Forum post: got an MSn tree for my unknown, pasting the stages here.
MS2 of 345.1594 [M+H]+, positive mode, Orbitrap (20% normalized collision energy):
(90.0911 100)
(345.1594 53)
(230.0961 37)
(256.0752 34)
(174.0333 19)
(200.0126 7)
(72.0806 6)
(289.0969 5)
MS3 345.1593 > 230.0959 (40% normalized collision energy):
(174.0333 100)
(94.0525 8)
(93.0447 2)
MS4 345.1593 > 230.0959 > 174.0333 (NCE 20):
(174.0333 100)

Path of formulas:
C14H25N4O4S+ -(C5H9NO2)-> C9H16N3O2S+ -(C4H8)-> C5H8N3O2S+
FORMULA: C14H24N4O4S
SMILES: CCC(CO)NC(=O)Nc1ccc(S(=O)(=O)NC(C)(C)C)cn1
